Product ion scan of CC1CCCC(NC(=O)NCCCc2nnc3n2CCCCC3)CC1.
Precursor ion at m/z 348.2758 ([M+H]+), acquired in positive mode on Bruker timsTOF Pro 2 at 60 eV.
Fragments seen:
tall [> 30 %] | 122.0718 [C6H8N3+] 123.0794 [C8H11O+] 136.0876 [C7H10N3+] 178.1342 [C10H16N3+] 221.1404 [C11H17N4O+]
medium [5–30 %] | 150.1031 [C8H12N3+]
short [≤ 5 %] | 108.0561 [C5H6N3+] 166.0857 [C7H10N4O+]
Collision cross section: 196.1
